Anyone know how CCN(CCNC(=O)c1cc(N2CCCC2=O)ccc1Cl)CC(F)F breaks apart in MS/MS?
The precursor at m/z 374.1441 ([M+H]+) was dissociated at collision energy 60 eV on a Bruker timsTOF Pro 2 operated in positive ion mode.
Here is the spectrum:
131.0735	18
166.0061	29
194.0375	100
221.0478	66
222.0323	57
